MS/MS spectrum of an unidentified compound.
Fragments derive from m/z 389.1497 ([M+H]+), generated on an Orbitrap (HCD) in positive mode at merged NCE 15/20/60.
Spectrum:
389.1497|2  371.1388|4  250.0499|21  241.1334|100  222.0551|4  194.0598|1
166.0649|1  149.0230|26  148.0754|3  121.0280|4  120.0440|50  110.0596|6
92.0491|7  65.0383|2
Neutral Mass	388.1423
Precursor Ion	C23H21N2O4+
Fragments	371.1388 C23H19N2O3+, 250.0499 C15H8NO3+, 241.1334 C15H17N2O+, 222.0551 C14H8NO2+, 149.0230 C8H5O3+, 121.0280 C7H5O2+, 120.0440 C7H6NO+, 92.0491 C6H6N+
Neutral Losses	H2O (water) to 371.1388
Formula	C23H20N2O4
Rdbe	15
Groups	carboxylic acid, amide, benzene ring
Smiles	c1ccc(N(CC)C(=O)c2cccc(NC(=O)c3ccccc3C(=O)O)c2)cc1
Name	2-({3-[(ETHYLANILINO)CARBONYL]ANILINO}CARBONYL)-BENZOIC ACID
